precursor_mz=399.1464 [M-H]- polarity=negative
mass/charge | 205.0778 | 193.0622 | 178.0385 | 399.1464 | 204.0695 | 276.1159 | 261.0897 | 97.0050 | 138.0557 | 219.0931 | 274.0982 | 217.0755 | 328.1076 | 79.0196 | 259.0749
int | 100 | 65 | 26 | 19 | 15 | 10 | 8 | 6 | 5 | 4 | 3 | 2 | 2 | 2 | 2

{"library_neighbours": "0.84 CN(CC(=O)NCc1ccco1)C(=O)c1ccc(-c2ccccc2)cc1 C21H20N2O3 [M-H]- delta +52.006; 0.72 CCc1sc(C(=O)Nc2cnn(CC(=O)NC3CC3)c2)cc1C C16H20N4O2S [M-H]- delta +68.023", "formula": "C23H20N4O3", "smiles": "CN(CC(=O)NCc1ccco1)C(=O)c1cc(-c2cccnc2)nc2ccccc12", "name": "N-[(furan-2-yl)methyl]-2-{N-methyl-1-[2-(pyridin-3-yl)quinolin-4-yl]formamido}acetamide", "instrument": "Bruker timsTOF Pro 2", "collision_energy": "stepped 20/40/60 eV", "ccs": "198.0"}
